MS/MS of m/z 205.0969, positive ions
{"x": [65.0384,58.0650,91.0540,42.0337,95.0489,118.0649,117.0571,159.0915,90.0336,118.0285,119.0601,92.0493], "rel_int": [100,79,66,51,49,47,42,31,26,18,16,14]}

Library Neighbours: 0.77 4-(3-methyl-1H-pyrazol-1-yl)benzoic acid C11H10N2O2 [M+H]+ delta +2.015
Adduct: [M+H]+
Formula: C11H12N2O2
Groups: carboxylic acid; aniline nitrogen; benzene ring
Smiles: CC1=NN(c2ccc(C(=O)O)cc2)CC1
Name: 4-(3-methyl-4,5-dihydro-1H-pyrazol-1-yl)benzoic acid
Instrument: Orbitrap ID-X
Collision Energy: NCE 60%
